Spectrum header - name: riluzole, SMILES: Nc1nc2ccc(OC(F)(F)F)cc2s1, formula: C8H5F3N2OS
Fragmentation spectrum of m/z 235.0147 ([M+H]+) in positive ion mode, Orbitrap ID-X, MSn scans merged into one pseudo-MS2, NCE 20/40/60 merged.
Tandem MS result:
67.0415 (9), 68.9945 (4, CF3+), 95.0364 (4), 96.0027 (5), 110.0057 (5), 111.0135 (10), 122.0057 (6, C6H4NS+), 127.0011 (4), 138.0244 (24, C6H6N2S+), 149.0192 (4), 150.0244 (10, C7H6N2S+), 164.0316 (12), 166.0194 (19, C7H6N2OS+), 192.9929 (4), 208.0038 (4), 235.0145 (100, C8H6F3N2OS+)
